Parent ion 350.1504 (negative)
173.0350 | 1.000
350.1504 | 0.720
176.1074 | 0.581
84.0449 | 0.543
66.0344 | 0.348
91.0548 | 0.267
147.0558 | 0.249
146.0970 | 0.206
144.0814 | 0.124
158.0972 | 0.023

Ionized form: [M-H]-
Neutral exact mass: 351.1583
Formula: C20H21N3O3
What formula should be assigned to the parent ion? C20H20N3O3-
Putative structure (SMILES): Cc1nc2cc(NC(=O)N3CCOC(Cc4ccccc4)C3)ccc2o1
Instrument: Orbitrap ID-X
Energy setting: NCE 20%
